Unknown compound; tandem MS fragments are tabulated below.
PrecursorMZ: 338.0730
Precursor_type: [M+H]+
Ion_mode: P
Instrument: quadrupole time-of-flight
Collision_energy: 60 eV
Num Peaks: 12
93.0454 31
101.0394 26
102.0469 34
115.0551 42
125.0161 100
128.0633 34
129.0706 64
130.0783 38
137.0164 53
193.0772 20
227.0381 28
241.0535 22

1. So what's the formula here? C15H16ClN3O2S
2. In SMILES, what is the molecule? NS(=O)(=O)c1cccnc1NCC1(c2ccc(Cl)cc2)CC1
